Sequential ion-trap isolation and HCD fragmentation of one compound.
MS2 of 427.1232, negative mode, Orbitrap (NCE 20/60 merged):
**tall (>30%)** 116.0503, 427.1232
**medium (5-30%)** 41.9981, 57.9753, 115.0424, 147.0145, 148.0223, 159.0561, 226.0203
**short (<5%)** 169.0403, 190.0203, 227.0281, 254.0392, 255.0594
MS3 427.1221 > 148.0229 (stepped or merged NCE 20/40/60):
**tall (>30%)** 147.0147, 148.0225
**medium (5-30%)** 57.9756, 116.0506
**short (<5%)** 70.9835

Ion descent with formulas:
C24H19N4O2S- -(C16H13N3O2)-> C8H6NS-
Adduct	[M-H]-
Formula	C24H20N4O2S
Name	N-[(6-ETHYL-5-OXO-5,6-DIHYDROPYRIDO[2,3-B][1,5]BENZOTHIAZEPIN-9-YL)METHYL]-1H-INDOLE-4-CARBOXAMIDE
Smiles	CCN1C(=O)c2cccnc2Sc2cc(CNC(=O)c3cccc4[nH]ccc34)ccc21
